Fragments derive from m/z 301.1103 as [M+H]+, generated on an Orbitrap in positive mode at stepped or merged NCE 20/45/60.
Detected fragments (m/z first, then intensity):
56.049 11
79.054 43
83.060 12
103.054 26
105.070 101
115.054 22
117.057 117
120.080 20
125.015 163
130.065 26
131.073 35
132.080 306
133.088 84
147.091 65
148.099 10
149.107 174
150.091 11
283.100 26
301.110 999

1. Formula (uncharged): C17H17ClN2O
2. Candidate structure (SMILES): O=C(Cc1ccc(Cl)cc1)NCc1cncc(C2CC2)c1
